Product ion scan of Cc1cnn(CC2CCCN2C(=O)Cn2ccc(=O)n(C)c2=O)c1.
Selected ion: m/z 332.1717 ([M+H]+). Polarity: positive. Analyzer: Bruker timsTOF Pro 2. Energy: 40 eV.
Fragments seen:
| mz | RelativeIntensity | Ion |
| ----- | ----- | ----- |
| 82.029 | 472 | C4H4NO+ |
| 84.081 | 197 | C5H10N+ |
| 112.076 | 58 | C6H10NO+ |
| 139.051 | 737 | C6H7N2O2+ |
| 151.087 | 25 |  |
| 165.103 | 48 |  |
| 166.135 | 26 | C9H16N3+ |
| 167.046 | 106 | C7H7N2O3+ |
| 193.098 | 779 |  |
| 250.119 | 999 | C12H16N3O3+ |
